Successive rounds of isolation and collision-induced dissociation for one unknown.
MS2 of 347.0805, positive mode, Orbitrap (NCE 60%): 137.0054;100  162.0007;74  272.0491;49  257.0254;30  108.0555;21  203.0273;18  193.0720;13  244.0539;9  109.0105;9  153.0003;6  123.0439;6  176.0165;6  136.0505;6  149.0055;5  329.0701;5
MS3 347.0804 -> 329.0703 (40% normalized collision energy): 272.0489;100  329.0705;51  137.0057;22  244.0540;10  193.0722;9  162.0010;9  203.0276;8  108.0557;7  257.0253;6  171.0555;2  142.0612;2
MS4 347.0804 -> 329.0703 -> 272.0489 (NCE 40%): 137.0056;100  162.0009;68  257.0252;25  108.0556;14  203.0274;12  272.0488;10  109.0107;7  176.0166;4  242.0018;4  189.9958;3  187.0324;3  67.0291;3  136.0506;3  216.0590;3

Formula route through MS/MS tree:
C15H15N4O4S+ -(H2O)-> C15H13N4O3S+ -(C2H3NO)-> C13H10N3O2S+
{"adduct": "[M+H]+", "formula": "C15H14N4O4S", "smiles": "Cn1c(=O)c2nc(Sc3ccccc3C(=O)O)n(C)c2n(C)c1=O"}
